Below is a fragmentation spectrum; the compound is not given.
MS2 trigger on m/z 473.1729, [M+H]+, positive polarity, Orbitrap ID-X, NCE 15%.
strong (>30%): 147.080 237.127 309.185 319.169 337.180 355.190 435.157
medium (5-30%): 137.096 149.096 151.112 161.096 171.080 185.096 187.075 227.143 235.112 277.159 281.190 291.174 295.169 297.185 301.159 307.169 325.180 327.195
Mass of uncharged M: 472.1662. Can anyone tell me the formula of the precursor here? C22H31FO8P+. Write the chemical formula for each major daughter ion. 355.190 C22H27O4+; 337.180 C22H25O3+; 319.169 C22H23O2+. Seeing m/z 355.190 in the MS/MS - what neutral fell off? FH4O4P. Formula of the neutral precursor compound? C22H30FO8P. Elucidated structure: CC1CC2C3CCC4=CC(=O)C=CC4(C)C3(F)C(O)CC2(C)C1(O)C(=O)COP(=O)(O)O.
